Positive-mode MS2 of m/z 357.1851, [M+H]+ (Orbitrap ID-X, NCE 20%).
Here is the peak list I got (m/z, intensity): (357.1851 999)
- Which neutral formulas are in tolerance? C17H25F5O2 (+1.0 ppm), C18H24N6S (-1.4 ppm), C12H23F3N6O3 (-1.5 ppm), C15H30FO6P (+4.0 ppm); 29 CHNOPSFCl formulas within 5 ppm
- Molecular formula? C18H24N6S
- Proper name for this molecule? 4-[4-(2-cyclopropylpyrimidin-4-yl)piperazin-1-yl]-5,6-dimethyl-2-(methylsulfanyl)pyrimidine
- Proposed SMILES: CSc1nc(C)c(C)c(N2CCN(c3ccnc(C4CC4)n3)CC2)n1
